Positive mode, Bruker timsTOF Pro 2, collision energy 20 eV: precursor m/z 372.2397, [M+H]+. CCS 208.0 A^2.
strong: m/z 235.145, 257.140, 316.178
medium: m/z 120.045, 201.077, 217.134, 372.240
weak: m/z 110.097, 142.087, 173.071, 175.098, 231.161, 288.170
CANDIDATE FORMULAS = C20H29N5O2 (+0.8 ppm), C15H30ClN9 (+3.1 ppm), C15H29F4N5O (+4.3 ppm), C14H31F2N5O4 (-5.4 ppm); 29 CHNOPSFCl formulas within 10 ppm
FORMULA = C20H29N5O2
SMILES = C1CN(C(=O)c2ccc(NCc3cn(C(C)(C)C)nn3)cc2)CCC1CO
